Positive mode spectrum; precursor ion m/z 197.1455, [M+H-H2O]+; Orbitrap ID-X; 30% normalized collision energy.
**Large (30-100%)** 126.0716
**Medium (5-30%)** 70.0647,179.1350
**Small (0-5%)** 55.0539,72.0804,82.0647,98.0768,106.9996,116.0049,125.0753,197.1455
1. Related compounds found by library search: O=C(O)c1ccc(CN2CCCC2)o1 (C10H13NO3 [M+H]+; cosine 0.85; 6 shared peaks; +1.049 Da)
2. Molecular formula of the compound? C9H19BN2O3
3. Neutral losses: H2O (water) to 179.1350
4. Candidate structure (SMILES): NC(C(=O)N1CCCC1B(O)O)C(C)C
5. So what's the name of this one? Talabostat
